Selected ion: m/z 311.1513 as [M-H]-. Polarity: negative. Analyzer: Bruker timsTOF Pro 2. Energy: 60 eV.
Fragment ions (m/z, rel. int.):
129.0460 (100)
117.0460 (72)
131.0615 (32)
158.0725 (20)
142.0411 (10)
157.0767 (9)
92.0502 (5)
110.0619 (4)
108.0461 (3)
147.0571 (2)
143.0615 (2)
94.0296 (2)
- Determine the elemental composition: C17H20N4O2
- Can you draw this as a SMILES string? Cc1noc(C)c1CC(C)NC(=O)Cc1c[nH]c2ncccc12
- Which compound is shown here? N-[1-(3,5-dimethyl-1,2-oxazol-4-yl)propan-2-yl]-2-{1H-pyrrolo[2,3-b]pyridin-3-yl}acetamide
